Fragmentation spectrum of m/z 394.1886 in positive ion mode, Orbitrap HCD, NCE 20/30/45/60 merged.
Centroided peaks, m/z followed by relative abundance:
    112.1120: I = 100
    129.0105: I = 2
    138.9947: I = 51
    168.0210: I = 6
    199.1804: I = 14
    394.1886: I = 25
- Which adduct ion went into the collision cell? [M+H]+
- What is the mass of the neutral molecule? 393.1819
- Elemental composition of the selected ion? C20H29ClN3O3+
- Assign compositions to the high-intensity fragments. 199.1804 C11H23N2O+, 168.0210 C8H7ClNO+, 138.9947 C7H4ClO+, 112.1120 C7H14N+
- Which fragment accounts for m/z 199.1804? C11H23N2O+
- If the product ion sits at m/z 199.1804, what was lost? C9H6ClNO2
- Give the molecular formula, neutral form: C20H28ClN3O3
- Rings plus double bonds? 8
- Functional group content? amide, tertiary amine, benzene ring, piperidine, morpholine, aryl chloride
- Translate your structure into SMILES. O=C(NCC(=O)N1CCC(CCN2CCOCC2)CC1)c1cccc(Cl)c1
